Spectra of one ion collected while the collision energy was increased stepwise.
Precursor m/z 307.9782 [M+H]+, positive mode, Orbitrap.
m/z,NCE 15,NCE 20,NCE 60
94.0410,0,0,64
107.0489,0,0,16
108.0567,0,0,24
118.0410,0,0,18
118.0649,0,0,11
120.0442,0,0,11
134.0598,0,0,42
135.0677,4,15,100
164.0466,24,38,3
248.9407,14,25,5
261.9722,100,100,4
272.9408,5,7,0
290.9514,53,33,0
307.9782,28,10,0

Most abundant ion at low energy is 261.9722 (C8H9INO+); at high energy it is 135.0677 (C8H9NO+).
{"fragments": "290.9514 C9H8IO3+; 261.9722 C8H9INO+; 164.0466 C9H8O3+; 135.0677 C8H9NO+; 134.0598 C8H8NO+; 118.0649 C8H8N+; 118.0410 C8H6O+; 108.0567 C7H8O+", "formula": "C9H10INO3", "name": "3-Iodo-L-tyrosine", "smiles": "NC(Cc1ccc(O)c(I)c1)C(=O)O", "main_family": "Hominidae"}
